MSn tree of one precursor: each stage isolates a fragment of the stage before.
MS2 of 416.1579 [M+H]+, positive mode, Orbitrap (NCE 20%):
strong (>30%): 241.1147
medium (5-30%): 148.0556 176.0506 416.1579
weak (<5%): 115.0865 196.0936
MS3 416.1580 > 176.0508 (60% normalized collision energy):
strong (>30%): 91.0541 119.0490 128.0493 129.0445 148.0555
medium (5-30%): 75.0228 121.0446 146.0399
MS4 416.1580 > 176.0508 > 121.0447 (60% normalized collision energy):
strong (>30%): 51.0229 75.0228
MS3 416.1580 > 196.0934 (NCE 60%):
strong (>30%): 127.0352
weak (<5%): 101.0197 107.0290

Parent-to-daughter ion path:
C22H21F3N3O2+ -(C12H14F2N2O)-> C10H7FNO+ -(C2HNO)-> C8H6F+
C22H21F3N3O2+ -(C11H9FN2O2)-> C11H12F2N+
- Molecular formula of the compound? C22H20F3N3O2
- Structure, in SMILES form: O=C(Cc1c[nH]c2ccc(F)cc12)NC1CCCN(Cc2ccc(F)cc2F)C1=O
